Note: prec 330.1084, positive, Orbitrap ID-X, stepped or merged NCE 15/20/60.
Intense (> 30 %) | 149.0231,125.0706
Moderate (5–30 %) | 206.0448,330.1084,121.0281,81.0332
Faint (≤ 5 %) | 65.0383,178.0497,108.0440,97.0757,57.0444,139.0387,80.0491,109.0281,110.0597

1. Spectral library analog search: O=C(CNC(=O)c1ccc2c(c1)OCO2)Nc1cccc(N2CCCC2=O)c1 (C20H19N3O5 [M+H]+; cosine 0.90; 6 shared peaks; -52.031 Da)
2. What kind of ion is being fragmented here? [M+H]+
3. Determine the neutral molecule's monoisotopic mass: 329.1012
4. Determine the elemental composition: C16H15N3O5
5. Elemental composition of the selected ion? C16H16N3O5+
6. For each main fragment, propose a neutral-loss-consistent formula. 206.0448 C10H8NO4+, 149.0231 C8H5O3+, 125.0706 C6H9N2O+, 121.0281 C7H5O2+, 81.0332 C5H5O+
7. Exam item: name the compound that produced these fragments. N-(2-{2-[1-(2-furyl)ethylidene]hydrazino}-2-oxoethyl)-1,3-benzodioxole-5-carboxamide
8. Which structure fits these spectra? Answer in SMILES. CC(=NNC(=O)CNC(=O)c1ccc2c(c1)OCO2)c1ccco1
